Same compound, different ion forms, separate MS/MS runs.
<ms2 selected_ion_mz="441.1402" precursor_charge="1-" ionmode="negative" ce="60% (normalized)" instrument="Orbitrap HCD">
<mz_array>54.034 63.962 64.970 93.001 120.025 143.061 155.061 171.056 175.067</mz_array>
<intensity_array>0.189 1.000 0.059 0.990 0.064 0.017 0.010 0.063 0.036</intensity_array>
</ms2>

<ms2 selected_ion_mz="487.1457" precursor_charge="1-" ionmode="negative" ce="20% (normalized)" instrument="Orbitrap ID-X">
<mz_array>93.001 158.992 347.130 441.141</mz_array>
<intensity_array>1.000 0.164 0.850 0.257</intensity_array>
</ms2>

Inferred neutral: 442.1475 from 441.1402 as [M-H]-; 442.1475 from 487.1457 as [M+HCOO]-
- Write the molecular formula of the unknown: C22H23FN4O3S
- What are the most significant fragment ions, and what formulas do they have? from the [M+HCOO]- precursor, 441.141 C22H22FN4O3S-, 93.001 C2H5O2S-
- Which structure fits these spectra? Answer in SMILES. CCS(=O)(=O)N1CCCc2cc(NC(=O)c3cc(-c4ccc(F)cc4)nn3C)ccc21
